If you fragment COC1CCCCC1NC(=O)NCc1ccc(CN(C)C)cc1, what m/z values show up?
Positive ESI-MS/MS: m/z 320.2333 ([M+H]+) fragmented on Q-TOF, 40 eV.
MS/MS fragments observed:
#M/Z,rel. int.,annotation
81.070,55,C6H9+
91.054,12,C7H7+
98.097,100,C6H12N+
113.096,9,C7H13O+
120.081,16,C8H10N+
130.123,14,C7H16NO+
146.060,46,C9H8NO+
148.113,25,C10H14N+
